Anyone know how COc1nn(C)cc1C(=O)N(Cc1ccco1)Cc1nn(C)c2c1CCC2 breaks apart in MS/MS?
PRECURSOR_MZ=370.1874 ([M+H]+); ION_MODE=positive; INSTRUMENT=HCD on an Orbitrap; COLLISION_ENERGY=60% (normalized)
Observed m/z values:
mz,intensity,formula
53.038,9,C4H5+
67.054,7,
81.033,69,C5H5O+
94.065,4,C6H8N+
95.049,3,C6H7O+
135.091,100,C8H11N2+
139.050,25,C6H7N2O2+
215.118,4,C13H15N2O+
